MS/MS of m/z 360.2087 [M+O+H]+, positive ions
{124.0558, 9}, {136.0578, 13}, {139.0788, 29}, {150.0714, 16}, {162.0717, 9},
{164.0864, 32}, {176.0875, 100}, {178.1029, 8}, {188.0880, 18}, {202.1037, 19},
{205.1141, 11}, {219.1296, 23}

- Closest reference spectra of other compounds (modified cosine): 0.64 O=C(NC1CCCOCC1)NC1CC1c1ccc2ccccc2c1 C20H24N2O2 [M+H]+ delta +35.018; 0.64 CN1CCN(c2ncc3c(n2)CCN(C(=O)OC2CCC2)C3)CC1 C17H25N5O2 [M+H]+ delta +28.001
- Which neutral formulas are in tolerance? C22H30ClN (-0.5 ppm), C20H26FN3O (+1.5 ppm), C17H27F2N3O2 (-1.8 ppm), C12H25N9O3 (-4.4 ppm); 26 CHNOPSFCl formulas within 10 ppm
- Chemical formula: C20H26FN3O
- Which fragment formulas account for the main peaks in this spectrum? 219.1296 C13H16FN2+; 202.1037 C13H13FN+; 188.0880 C12H11FN+; 176.0875 C11H11FN+; 164.0864 C10H11FN+; 150.0714 C9H9FN+; 139.0788 C8H10FN+; 136.0578 C8H7FN+
- Functional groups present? phenol, secondary amine, tertiary amine, aniline nitrogen, benzene ring, piperazine, aryl fluoride
- Report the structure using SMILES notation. CC(NCc1cccc(O)c1)c1cc(F)ccc1N1CCN(C)CC1
- Instrument: Bruker timsTOF Pro 2
- Collision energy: 40 eV
- Collision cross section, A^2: 183.8
